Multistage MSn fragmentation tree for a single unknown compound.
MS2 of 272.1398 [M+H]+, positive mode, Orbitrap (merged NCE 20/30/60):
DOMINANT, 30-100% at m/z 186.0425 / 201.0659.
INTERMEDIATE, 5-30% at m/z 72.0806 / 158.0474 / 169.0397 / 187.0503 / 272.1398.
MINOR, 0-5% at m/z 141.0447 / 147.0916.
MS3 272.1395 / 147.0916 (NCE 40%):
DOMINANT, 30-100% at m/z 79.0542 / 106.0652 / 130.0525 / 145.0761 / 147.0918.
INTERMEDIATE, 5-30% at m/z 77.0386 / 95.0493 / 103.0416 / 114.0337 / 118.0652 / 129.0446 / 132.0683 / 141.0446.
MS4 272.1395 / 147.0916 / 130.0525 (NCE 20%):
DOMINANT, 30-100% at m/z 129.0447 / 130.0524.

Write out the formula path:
C15H18N3O2+, minus C6H7NO2 gives C9H11N2+, minus CH5 gives C8H6N2+
Question: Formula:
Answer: C15H17N3O2
Question: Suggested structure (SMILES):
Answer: COc1ccc2cc(NC(=O)N3CCCC3)ccc2n1
